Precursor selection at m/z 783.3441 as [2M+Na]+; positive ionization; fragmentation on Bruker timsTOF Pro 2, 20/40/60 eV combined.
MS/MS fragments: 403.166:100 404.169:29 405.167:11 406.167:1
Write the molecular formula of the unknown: C19H28N2O4S
